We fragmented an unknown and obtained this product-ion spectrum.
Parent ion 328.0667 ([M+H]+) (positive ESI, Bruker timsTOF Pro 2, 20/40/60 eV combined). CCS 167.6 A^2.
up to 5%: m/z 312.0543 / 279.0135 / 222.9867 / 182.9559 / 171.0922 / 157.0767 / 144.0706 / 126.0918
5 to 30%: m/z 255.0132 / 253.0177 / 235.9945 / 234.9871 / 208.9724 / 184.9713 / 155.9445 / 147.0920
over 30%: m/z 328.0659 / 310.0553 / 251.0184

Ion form [M+H]+; neutral M computed as 328.0667 - 1.0073 = 327.0594.
Elemental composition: C13H18BrN3O2, +3.6 ppm, RDBE 6.
Explaining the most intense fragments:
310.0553 C13H17BrN3O+, loss of water (H2O)
255.0132 C10H12BrN2O+, loss of C3H7NO
251.0184 C11H12BrN2+, loss of C2H7NO2
235.9945 C10H9BrN2+, loss of C3H10NO2
234.9871 C10H8BrN2+, loss of C3H11NO2
208.9724 C8H6BrN2+, loss of C5H13NO2
184.9713 C6H6BrN2+, loss of C7H13NO2
155.9445 C5H3BrN+, loss of C8H16N2O2
147.0920 C9H11N2+, loss of C4H8BrNO2
Give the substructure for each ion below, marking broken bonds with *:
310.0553 *C1(CC(=O)NC)CCCN(c2cncc(Br)c2)C1
255.0132 *C1(O)CCCN(c2cncc(Br)c2)C1
251.0184 *CC1(*)CCCN(c2cncc(Br)c2)C1
235.9945 *C1(*)CCCN(c2cncc(Br)c2)C1
Note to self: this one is C1CCN(c2cncc(Br)c2)CC1(O)CC(=O)NC, C13H18BrN3O2.
